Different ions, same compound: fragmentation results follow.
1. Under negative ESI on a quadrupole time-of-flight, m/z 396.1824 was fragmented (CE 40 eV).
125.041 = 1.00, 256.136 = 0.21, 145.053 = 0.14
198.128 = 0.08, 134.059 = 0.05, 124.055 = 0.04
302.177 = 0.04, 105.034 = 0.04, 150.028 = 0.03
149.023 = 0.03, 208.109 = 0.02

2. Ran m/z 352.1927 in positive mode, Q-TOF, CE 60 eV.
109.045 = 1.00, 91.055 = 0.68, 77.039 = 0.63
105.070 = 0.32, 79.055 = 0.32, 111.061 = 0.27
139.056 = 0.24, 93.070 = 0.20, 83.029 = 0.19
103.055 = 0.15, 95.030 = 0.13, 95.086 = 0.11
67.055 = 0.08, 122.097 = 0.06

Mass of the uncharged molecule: 351.1842 from 396.1824 as [M+HCOO]-; 351.1854 from 352.1927 as [M+H]+.
{"formula": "C19H26FNO4", "fragments": "from the [M+HCOO]- precursor, 145.053 C9H7NO-; 125.041 C7H6FO-; 105.034 C7H5O-", "smiles": "CCOC1CC(NC(=O)COc2cc(C)ccc2F)C12CCOCC2"}
